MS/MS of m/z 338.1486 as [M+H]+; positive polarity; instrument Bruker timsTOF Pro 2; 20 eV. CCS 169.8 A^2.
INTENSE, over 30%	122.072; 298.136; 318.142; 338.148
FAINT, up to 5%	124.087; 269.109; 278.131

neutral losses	FH (hydrogen fluoride) to 318.142
formula	C17H18F3N3O
smiles	[nH]1ncc2c1CCN(C(=O)C(C)Cc1cccc(C(F)(F)F)c1)C2
